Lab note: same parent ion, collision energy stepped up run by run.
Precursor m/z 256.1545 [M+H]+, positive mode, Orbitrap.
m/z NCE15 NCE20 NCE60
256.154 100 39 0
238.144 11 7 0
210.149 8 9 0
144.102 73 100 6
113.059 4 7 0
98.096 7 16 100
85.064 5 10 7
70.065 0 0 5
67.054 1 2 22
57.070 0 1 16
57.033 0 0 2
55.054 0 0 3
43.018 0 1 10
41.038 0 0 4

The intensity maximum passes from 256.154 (C13H22NO4+) at low energy to 98.096 (C6H12N+) at high energy.
Fragments	238.144 C13H20NO3+; 144.102 C7H14NO2+; 98.096 C6H12N+; 85.064 C5H9O+; 67.054 C5H7+; 57.070 C4H9+; 43.018 C2H3O+
Formula	C13H21NO4
Smiles	CC1CCCN(C(=O)C2CCCOC2)C1C(=O)O
